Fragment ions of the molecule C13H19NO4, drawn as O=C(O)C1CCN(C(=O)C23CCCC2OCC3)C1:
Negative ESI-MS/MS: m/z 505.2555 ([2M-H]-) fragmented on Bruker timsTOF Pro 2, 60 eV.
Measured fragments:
strong (over 30%): 208.1340 [C12H18NO2-], 252.1241 [C13H18NO4-]
medium (5 to 30%): 152.1077 [C9H14NO-], 154.0871 [C8H12NO2-]
weak (up to 5%): 98.0593 [C5H8NO-], 111.0811 [C7H11O-], 164.1088 [C10H14NO-]
CCS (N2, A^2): 222.5
